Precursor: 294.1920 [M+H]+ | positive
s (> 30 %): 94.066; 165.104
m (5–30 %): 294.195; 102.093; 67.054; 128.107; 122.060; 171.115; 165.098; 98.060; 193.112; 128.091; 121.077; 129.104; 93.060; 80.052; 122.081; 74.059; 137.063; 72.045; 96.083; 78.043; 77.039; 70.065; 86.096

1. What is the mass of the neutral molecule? 293.1852
2. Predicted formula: C14H23N5O2
3. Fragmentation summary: 193.112 C9H13N4O+, 165.104 C9H13N2O+, 128.107 C7H14NO+, 122.060 C7H8NO+, 102.093 C5H12NO+, 98.060 C5H8NO+, 94.066 C6H8N+, 67.054 C5H7+
4. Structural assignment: C1CC(C(=O)NCCN2CCCOCC2)Cc2nn[nH]c21
5. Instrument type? Bruker timsTOF Pro 2
6. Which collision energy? 20/40/60 eV combined
7. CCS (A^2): 163.7
